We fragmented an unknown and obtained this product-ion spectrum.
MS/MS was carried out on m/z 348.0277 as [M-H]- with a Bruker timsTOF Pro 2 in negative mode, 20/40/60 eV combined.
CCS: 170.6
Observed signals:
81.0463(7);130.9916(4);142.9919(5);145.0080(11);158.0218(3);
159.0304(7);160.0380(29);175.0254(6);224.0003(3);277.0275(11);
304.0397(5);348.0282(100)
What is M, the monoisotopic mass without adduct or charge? 349.0344. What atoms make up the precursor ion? C12H9F3N3O4S-. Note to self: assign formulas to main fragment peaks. 160.0380 C7H5F3N-, 145.0080 C4H5N2O2S-, 81.0463 C4H5N2-. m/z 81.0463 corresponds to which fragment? C4H5N2-. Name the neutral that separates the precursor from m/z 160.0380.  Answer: C5H4N2O4S. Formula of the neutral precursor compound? C12H10F3N3O4S. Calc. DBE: 8. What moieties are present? carboxylic acid; aniline nitrogen; sulfonamide; benzene ring; pyrazole; trifluoromethyl. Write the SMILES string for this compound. Cn1cc(S(=O)(=O)Nc2cc(C(=O)O)cc(C(F)(F)F)c2)cn1. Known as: 3-(1-methyl-1H-pyrazole-4-sulfonamido)-5-(trifluoromethyl)benzoic acid.
